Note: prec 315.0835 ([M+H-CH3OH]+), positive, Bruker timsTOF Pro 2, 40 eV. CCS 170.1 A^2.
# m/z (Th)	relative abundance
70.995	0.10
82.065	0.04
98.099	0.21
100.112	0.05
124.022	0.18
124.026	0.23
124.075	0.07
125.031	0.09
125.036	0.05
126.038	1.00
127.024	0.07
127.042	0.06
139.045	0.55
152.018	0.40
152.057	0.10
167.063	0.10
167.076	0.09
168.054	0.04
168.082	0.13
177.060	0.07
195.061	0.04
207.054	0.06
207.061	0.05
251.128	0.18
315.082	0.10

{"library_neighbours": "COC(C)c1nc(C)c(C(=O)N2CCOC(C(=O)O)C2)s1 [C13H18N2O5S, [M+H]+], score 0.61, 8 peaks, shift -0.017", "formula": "C14H22N2O4S2", "fragments": "167.063 C8H11N2S+, 152.018 C7H6NOS+, 139.045 C7H9NS+, 126.038 C6H8NS+, 124.075 C7H10NO+, 124.022 C6H6NS+, 100.112 C6H14N+, 70.995 C3H3S+", "name": "4-[2-(1-methoxyethyl)-4-methyl-1,3-thiazole-5-carbonyl]-2,2-dimethyl-1lambda6-thiomorpholine-1,1-dione", "smiles": "C1CN(C(=O)c2sc(C(C)OC)nc2C)CC(C)(C)S1(=O)=O"}
